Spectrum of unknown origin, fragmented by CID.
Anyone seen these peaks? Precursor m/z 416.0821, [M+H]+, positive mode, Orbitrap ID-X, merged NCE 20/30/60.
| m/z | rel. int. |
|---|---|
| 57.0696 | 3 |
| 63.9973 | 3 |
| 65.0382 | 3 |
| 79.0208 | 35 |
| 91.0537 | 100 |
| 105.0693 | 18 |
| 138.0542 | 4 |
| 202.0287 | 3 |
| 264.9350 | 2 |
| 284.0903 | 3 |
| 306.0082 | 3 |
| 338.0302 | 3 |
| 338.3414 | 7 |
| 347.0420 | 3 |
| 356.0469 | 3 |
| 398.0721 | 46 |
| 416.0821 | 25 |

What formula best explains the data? C20H18ClN3O3S
2D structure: COc1ccc(NC(=O)c2nc(SCc3ccccc3)ncc2Cl)c(OC)c1
